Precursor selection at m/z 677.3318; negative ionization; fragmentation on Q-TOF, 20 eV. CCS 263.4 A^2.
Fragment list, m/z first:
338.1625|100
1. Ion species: [2M-H]-
2. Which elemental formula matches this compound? C18H21N5O2
